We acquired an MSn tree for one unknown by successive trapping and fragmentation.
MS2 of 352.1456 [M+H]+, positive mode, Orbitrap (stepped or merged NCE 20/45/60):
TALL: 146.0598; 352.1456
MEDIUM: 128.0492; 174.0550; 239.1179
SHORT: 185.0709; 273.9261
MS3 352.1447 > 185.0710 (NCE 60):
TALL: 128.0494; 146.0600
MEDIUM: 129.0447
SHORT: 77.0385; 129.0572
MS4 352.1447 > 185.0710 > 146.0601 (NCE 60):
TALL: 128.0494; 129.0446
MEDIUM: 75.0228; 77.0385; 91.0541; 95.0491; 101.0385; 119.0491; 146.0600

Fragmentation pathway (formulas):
C20H19FN3O2+ -(C9H10FNO)-> C11H9N2O+ -(C2HN)-> C9H8NO+
- Write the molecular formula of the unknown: C20H18FN3O2
- What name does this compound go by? 2-(3-{[(5-fluoropyridin-2-yl)oxy]methyl}pyrrolidine-1-carbonyl)quinoline
- Structure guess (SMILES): O=C(c1ccc2ccccc2n1)N1CCC(COc2ccc(F)cn2)C1
